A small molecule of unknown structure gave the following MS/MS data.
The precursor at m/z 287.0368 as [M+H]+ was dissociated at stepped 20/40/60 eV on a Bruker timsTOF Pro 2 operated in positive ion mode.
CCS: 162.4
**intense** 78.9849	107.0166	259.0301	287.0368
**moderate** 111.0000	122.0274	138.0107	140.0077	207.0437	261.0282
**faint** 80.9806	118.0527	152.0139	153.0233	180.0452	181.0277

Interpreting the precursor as [M+H]+ gives M = 287.0368 - 1.0073, i.e. 286.0295 Da.
Taking C10H11ClN4O2S from the 49 candidates at 10 ppm (+1.4 ppm error, RDBE 7).
Here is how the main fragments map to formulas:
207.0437 C9H8ClN4+, loss of CH4O2S
181.0277 C7H6ClN4+, loss of C3H6O2S
111.0000 C6H4Cl+, loss of C4H8N4O2S
107.0166 C3H7O2S+, loss of C7H5ClN4
78.9849 CH3O2S+, loss of C9H9ClN4
Proposed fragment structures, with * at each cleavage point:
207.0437 *CCn1nnc(-c2ccc(Cl)cc2)n1
181.0277 *n1nnc(-c2ccc(Cl)cc2)n1
111.0000 *c1ccc(Cl)cc1
107.0166 *CCS(C)(=O)=O
Note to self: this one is CS(=O)(=O)CCn1nnc(-c2ccc(Cl)cc2)n1, C10H11ClN4O2S.
